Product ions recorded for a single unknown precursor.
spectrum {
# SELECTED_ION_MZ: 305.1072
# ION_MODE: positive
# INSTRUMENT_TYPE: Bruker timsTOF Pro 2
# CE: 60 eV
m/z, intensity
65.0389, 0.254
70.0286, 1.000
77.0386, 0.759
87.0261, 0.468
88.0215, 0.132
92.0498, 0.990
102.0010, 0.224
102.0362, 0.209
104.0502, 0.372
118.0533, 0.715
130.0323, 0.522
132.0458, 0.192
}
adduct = [M+H]+
formula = C14H16N4O2S
groups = amide, lactam, thioether, benzene ring
name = 1-phenyl-3-(thiomorpholine-4-carbonyl)-1,4,5,6-tetrahydro-1,2,4-triazin-6-one
smiles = O=C(C1=NN(c2ccccc2)C(=O)CN1)N1CCSCC1
